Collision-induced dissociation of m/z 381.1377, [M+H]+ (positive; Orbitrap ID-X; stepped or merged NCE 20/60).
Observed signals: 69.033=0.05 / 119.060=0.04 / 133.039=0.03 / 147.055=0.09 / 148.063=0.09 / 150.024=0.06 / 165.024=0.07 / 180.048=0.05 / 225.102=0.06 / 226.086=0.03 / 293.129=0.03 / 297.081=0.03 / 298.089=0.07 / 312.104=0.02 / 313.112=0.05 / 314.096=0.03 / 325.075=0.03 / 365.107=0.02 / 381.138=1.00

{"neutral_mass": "380.1307", "fragments": "313.112 C16H17N4OS+; 297.081 C15H13N4OS+; 69.033 C4H5O+", "formula": "C20H20N4O2S", "groups": "amide, methoxy, aniline nitrogen, benzene ring", "smiles": "c1cc(NC(=O)C2CC2)ccc1-c1nnc(N(C)c2ccc(OC)cc2)s1"}
